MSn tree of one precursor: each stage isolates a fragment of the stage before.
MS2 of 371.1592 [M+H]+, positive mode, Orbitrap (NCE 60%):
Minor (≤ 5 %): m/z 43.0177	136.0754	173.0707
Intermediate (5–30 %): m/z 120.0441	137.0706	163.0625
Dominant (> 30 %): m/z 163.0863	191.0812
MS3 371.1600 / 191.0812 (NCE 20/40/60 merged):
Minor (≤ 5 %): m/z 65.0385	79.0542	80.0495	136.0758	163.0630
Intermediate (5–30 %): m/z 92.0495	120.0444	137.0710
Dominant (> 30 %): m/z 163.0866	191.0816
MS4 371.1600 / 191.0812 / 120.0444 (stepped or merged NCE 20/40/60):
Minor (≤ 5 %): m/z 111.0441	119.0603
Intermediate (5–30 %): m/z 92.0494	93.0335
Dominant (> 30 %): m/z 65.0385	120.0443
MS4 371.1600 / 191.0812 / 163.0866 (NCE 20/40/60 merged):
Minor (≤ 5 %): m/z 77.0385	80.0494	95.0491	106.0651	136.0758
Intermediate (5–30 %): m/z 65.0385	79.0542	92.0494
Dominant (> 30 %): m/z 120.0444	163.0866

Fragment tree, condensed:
C20H23N2O5+, minus C10H12O3 gives C10H11N2O2+, minus C3H5NO gives C7H6NO+
C20H23N2O5+, minus C10H12O3 gives C10H11N2O2+, minus CO gives C9H11N2O+
- So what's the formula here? C20H22N2O5
- Best-matching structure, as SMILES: COc1ccc(C(=O)CCNc2ccc3c(c2)OC(C)C(=O)N3)cc1OC
- What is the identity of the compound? 7-{[3-(3,4-dimethoxyphenyl)-3-oxopropyl]amino}-2-methyl-2H-1,4-benzoxazin-3(4H)-one
